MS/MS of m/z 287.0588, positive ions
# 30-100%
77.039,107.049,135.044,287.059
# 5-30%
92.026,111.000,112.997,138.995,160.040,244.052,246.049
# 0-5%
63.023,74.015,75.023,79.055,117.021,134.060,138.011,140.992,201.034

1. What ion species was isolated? [M+H]+
2. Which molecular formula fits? C15H11ClN2O2
3. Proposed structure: COc1cccc(-c2nnc(-c3cccc(Cl)c3)o2)c1
4. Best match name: 2-(3-chlorophenyl)-5-(3-methoxyphenyl)-1,3,4-oxadiazole
5. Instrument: Bruker timsTOF Pro 2
6. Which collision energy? stepped 20/40/60 eV
7. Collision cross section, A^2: 166.0
